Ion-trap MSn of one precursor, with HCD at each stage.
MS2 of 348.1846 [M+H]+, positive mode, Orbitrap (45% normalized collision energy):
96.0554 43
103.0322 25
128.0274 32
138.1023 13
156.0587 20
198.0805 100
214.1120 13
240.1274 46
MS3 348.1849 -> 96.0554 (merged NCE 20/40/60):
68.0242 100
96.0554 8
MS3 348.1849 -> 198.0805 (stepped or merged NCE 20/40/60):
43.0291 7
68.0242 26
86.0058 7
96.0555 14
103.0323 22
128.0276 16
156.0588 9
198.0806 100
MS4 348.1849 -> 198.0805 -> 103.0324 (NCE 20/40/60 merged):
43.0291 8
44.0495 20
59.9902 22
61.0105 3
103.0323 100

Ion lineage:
C17H26N5OS+ -(C10H14O)-> C7H12N5S+
FORMULA: C17H25N5OS
SMILES: C(COc1ccc(C)cc1)Sc1nc(NCC)nc(NC(C)C)n1
